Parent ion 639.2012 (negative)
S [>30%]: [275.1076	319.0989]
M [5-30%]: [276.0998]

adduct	[2M-H]-
formula	C15H17ClN4O2
instrument	Bruker timsTOF Pro 2
collision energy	20 eV
